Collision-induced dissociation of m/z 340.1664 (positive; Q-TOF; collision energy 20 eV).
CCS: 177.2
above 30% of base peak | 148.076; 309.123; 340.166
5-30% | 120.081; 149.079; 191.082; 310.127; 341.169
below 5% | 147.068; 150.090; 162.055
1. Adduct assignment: [M+H]+
2. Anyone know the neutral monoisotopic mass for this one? 339.1583
3. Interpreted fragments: 309.123 C18H17N2O3+, 191.082 C10H11N2O2+, 150.090 C9H12NO+, 148.076 C9H10NO+, 120.081 C8H10N+
4. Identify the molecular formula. C19H21N3O3
5. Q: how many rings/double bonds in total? 11
6. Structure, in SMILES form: CNC(=O)c1ccc(CN(C)CCn2c(=O)oc3ccccc32)cc1
